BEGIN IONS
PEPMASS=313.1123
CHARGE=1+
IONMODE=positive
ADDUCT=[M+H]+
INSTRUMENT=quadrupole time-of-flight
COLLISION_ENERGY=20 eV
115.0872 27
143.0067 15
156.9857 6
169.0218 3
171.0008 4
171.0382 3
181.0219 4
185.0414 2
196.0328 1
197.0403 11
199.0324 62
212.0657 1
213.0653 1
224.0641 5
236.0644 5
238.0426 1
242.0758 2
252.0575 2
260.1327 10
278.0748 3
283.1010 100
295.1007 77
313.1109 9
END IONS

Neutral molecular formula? C15H18ClFN2O2. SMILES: CN1CCC(NC2CCOC2c2ccc(Cl)c(F)c2)C1=O.
